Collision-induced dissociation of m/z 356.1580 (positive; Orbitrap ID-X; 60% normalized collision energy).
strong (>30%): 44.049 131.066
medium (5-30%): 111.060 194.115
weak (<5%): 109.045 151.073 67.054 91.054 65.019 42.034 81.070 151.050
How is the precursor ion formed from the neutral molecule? [M+H]+. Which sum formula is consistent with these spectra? C17H20F3N3O2. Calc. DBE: 8. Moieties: phenol, tertiary amine, benzene ring, trifluoromethyl. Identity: 2-[5-({methyl[(1s,4s)-4-(trifluoromethyl)cyclohexyl]amino}methyl)-1,3,4-oxadiazol-2-yl]phenol. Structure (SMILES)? CN(Cc1nnc(-c2ccccc2O)o1)C1CCC(C(F)(F)F)CC1.
